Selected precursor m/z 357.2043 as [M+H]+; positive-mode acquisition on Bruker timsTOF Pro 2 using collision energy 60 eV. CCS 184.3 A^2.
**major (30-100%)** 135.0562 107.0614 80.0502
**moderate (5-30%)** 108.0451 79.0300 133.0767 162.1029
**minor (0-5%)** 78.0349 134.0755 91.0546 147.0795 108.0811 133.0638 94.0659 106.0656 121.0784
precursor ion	C18H25N6O2+
fragments	135.0562 C7H7N2O+; 107.0614 C6H7N2+; 80.0502 C5H6N+
formula	C18H24N6O2
smiles	CCc1ncncc1C(=O)N1CC(c2nc(COC)n[nH]2)C(C2CC2)C1
